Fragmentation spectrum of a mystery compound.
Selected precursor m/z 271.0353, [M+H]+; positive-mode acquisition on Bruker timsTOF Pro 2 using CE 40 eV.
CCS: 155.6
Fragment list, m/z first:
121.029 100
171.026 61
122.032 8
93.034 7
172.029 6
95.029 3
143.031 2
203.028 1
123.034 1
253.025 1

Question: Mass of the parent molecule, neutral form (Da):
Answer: 270.0275
Question: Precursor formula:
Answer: C11H9F2N2O2S+
Question: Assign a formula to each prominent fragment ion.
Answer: 121.029 C7H5O2+; 93.034 C6H5O+
Question: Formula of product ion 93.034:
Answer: C6H5O+
Question: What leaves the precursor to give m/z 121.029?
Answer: C4H4F2N2S
Question: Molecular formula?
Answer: C11H8F2N2O2S
Question: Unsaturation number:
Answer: 8
Question: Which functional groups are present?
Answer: amide, benzene ring, thiazole
Question: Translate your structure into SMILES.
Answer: O=C(Nc1nccs1)c1ccc(OC(F)F)cc1
